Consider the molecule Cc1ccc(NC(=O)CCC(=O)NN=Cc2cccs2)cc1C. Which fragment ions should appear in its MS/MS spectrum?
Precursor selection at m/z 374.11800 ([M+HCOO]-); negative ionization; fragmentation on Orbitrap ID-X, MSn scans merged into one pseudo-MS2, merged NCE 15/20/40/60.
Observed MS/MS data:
{"data": [
  {"mz": 174.09231, "rel": 100},
  {"mz": 202.08696, "rel": 87},
  {"mz": 125.01735, "rel": 58},
  {"mz": 120.08188, "rel": 36},
  {"mz": 328.11159, "rel": 19},
  {"mz": 96.00369, "rel": 11},
  {"mz": 97.01141, "rel": 8},
  {"mz": 146.06116, "rel": 4},
  {"mz": 41.99838, "rel": 4},
  {"mz": 172.07684, "rel": 3},
  {"mz": 55.01883, "rel": 3},
  {"mz": 41.00313, "rel": 3},
  {"mz": 207.02261, "rel": 2}
]}
